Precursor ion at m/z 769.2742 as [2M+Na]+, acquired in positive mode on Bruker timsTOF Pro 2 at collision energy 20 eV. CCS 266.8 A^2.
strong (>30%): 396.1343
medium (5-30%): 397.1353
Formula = C22H19N3O3
Rdbe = 15
